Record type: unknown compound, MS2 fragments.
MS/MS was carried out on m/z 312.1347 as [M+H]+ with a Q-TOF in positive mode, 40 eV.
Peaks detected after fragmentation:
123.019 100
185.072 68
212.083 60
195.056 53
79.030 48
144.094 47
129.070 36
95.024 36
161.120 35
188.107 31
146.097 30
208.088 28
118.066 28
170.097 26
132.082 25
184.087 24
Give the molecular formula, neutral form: C17H17N3O3
Please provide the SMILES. O=C(O)c1cnc(C(=O)N2CCCCCc3ccccc32)cn1
